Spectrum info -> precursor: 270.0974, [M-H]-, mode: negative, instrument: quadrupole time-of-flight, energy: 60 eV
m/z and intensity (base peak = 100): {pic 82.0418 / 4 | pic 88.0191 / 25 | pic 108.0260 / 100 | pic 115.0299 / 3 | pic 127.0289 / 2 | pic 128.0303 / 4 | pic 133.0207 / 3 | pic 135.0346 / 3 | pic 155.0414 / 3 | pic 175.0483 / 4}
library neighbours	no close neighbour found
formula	C11H12F3N5
precursor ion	C11H11F3N5-
fragments	128.0303 C6H4F2N-; 88.0191 C6H2N-; 82.0418 C3H4N3-
smiles	N(CCc1c[nH]nn1)c1ncc(C(F)(F)F)cc1C
